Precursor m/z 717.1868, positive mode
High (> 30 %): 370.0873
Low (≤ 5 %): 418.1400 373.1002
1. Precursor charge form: [2M+Na]+
2. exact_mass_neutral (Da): 347.0981
3. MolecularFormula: C15H16F3NO5
4. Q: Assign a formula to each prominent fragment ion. 370.0873 C15H16F3NNaO5+
5. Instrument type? Bruker timsTOF Pro 2
6. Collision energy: stepped 20/40 eV
7. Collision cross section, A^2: 248.6
